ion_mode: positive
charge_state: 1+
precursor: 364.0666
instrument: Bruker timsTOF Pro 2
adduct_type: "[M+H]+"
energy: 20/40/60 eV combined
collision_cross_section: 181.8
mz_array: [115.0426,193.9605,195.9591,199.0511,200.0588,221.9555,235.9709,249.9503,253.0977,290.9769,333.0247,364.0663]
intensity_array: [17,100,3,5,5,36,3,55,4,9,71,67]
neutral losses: CH5N (methylamine) to 333.0247
formula: C16H18BrN3O2
smiles: N1(C(=O)c2cc(O)nc3ccc(Br)cc23)CCCC(NC)C1
name: 6-bromo-4-[3-(methylamino)piperidine-1-carbonyl]quinolin-2-ol
